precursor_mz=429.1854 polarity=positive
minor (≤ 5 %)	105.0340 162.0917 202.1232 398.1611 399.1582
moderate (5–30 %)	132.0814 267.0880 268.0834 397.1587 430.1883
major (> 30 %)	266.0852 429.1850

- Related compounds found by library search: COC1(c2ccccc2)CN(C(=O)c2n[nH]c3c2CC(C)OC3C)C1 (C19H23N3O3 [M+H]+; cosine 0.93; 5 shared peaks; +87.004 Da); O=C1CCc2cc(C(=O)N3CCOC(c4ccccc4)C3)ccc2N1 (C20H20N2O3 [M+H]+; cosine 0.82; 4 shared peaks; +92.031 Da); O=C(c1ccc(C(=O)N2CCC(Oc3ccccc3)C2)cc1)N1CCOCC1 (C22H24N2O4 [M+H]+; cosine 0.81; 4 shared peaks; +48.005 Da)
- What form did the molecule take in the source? [M+H]+
- What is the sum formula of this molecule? C23H28N2O4S
- Fragment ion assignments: 397.1587 C22H25N2O3S+; 266.0852 C13H16NO3S+; 132.0814 C9H10N+
- Report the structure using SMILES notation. c1(C(=O)N2CC(OC)Cc3ccccc32)ccc(S(=O)(=O)N2CCCCC2C)cc1
- Instrument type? Bruker timsTOF Pro 2
- Collision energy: 20 eV
- CCS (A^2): 205.0
